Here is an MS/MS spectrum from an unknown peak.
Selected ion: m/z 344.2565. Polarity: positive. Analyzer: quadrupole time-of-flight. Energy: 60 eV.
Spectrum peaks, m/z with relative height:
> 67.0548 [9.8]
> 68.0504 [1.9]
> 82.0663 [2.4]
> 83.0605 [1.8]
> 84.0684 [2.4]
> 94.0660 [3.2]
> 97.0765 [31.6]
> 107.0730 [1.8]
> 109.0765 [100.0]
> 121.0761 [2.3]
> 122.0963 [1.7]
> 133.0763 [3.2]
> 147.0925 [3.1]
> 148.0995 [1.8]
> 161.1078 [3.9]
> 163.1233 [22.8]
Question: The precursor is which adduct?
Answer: [M+H]+
Question: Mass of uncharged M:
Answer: 343.2484
Question: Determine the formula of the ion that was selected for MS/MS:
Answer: C18H30N7+
Question: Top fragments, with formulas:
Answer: 163.1233 C10H15N2+; 109.0765 C6H9N2+; 97.0765 C5H9N2+
Question: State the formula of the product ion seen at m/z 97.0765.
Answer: C5H9N2+
Question: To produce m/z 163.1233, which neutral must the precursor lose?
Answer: C8H15N5
Question: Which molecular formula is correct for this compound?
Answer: C18H29N7
Question: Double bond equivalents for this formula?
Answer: 8
Question: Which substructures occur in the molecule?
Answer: tertiary amine, piperazine, pyrazole
Question: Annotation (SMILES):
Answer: Cc1nc(CN2CCN(Cc3cn(C)nc3C3CCCC3)CC2)n[nH]1
